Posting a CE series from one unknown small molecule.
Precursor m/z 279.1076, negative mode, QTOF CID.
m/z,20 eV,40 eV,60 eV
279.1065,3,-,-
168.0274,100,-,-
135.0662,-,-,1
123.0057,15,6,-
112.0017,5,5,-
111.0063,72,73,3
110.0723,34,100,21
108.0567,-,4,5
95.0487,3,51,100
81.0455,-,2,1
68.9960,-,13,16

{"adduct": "[M-H]-", "fragments": "168.0274 C5H5F3NO2-; 111.0063 C3H2F3O-; 110.0723 C5H8N3-; 68.9960 CF3-", "formula": "C10H15F3N4O2", "smiles": "Cc1cc(NC(=O)NCCC(O)C(F)(F)F)n(C)n1", "name": "1-(1,3-dimethyl-1H-pyrazol-5-yl)-3-(4,4,4-trifluoro-3-hydroxybutyl)urea"}
